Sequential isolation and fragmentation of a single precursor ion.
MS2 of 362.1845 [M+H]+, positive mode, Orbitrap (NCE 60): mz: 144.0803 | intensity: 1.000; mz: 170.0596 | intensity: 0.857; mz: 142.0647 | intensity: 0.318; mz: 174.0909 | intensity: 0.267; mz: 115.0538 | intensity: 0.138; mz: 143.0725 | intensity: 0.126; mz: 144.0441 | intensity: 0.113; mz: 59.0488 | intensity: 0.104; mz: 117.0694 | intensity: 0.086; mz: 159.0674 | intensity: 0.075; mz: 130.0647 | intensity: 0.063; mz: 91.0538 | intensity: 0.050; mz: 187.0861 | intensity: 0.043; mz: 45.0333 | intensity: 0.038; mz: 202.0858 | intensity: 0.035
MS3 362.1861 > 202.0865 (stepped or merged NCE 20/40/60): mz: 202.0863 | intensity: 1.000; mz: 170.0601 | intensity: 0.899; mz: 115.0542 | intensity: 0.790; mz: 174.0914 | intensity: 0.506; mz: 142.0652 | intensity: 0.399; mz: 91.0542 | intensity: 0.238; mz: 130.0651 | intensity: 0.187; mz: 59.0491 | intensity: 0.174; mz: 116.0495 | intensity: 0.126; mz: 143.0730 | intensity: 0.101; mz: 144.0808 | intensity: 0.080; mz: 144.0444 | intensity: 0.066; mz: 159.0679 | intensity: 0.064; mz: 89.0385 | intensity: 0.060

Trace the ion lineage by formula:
C22H24N3O2+ -(C10H12N2)-> C12H12NO2+
1. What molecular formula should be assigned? C22H23N3O2
2. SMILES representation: c1c(C(=O)NCCc2c[nH]c3ccccc23)n(CCOC)c2ccccc12
3. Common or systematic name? N-[2-(1H-indol-3-yl)ethyl]-1-(2-methoxyethyl)-1H-indole-2-carboxamide
